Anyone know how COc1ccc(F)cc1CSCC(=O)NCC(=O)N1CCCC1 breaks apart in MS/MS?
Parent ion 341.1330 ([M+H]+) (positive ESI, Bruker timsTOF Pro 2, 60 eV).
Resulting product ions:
72.0806 11
83.0290 20
89.0383 2
109.0448 100
111.0607 3
139.0556 6
